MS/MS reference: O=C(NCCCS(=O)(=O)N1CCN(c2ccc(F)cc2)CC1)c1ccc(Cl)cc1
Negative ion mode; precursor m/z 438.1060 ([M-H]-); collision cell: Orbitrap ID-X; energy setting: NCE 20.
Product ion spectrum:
>30%: [154.006,243.061,258.000]
5-30%: [64.970,210.033,438.108]
